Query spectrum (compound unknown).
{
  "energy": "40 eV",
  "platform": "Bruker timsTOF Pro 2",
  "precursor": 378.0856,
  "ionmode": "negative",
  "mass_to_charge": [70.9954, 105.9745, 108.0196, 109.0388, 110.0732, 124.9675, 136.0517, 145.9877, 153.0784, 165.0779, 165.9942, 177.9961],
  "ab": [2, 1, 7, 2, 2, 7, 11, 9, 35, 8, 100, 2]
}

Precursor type [M+HCOO]-; M(neutral) = 378.0856 - 44.9982 = 333.0874 Da.
Elemental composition C12H14F3N5OS (+0.8 ppm, RDBE 7), picked from 70 formulas within 10 ppm.
Which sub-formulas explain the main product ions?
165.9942 C5H3F3NS-, loss of C8H12N4O3
165.0779 C7H9N4O-, loss of C6H6F3NO2S
153.0784 C6H9N4O-, loss of C7H6F3NO2S
145.9877 C5H2F2NS-, loss of C8H13FN4O3
136.0517 C6H6N3O-, loss of C7H9F3N2O2S
Fragment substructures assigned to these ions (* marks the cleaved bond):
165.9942 *Cc1nc(C(F)(F)F)cs1
165.0779 *CNC(=O)Nc1cnn(CC)c1
153.0784 *NC(=O)Nc1cnn(CC)c1
136.0517 *C(=O)Nc1cnn(CC)c1
Best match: 3-(1-ethyl-1H-pyrazol-4-yl)-1-{2-[4-(trifluoromethyl)-1,3-thiazol-2-yl]ethyl}urea (C12H14F3N5OS), SMILES CCn1cc(NC(=O)NCCc2nc(C(F)(F)F)cs2)cn1
